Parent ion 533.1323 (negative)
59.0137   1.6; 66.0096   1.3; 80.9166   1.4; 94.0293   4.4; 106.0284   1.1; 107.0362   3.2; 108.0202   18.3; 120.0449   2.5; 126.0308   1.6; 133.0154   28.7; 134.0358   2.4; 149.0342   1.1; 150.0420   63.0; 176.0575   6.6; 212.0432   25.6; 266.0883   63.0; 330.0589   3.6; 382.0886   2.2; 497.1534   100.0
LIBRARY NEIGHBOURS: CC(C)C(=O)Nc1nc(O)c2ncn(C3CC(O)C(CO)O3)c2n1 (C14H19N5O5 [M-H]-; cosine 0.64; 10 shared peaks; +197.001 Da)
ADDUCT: [M+Cl]-
NEUTRAL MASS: 498.1627
CANDIDATE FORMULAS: C24H21F3N6O3 (+0.4 ppm), C15H28Cl2N10O5 (+1.6 ppm), C18H31FN4O7S2 (+2.2 ppm), C29H26F4OS (-2.3 ppm), C13H33Cl2FN10OS2 (-2.5 ppm); 211 CHNOPSFCl formulas within 5 ppm
FORMULA: C24H21F3N6O3
GROUPS: amide, pyridine, pyrazole, trifluoromethyl
SMILES: c1(-n2nc(-c3cccnc3)cc2C(F)(F)F)ccc(NC(=O)c2ccc(=O)n(CCOCC)c2)nc1
INSTRUMENT: Orbitrap ID-X, MSn scans merged into one pseudo-MS2
COLLISION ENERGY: NCE 15/20/40/60 merged
